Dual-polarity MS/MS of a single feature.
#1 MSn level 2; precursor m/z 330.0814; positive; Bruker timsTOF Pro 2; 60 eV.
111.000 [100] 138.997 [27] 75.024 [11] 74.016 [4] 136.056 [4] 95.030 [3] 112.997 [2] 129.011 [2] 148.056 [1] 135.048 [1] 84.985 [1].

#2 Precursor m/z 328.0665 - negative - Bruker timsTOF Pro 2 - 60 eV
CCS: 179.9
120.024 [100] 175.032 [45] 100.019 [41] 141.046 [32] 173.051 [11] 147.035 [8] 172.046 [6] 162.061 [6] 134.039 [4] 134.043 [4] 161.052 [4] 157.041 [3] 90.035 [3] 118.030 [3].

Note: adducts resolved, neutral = 329.0741 from 330.0814 as [M+H]+; 329.0738 from 328.0665 as [M-H]-.
FORMULA	C17H13ClFN3O
FRAGMENTS	from the [M+H]+ precursor, 111.000 C6H4Cl+
SMILES	Cc1c(NC(=O)c2cccc(Cl)c2)cnn1-c1ccccc1F
